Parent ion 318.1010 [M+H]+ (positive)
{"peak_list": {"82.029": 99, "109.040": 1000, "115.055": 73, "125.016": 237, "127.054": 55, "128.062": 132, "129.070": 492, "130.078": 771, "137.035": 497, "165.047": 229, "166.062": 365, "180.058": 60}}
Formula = C16H16ClN3O2
Groups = amide, methoxy, benzene ring, pyrrolidine, pyrimidine, aryl chloride
Smiles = COc1cc(C(=O)N2CCC(c3cccc(Cl)c3)C2)ncn1
Instrument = Bruker timsTOF Pro 2
Collision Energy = 40 eV
Ccs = 176.4
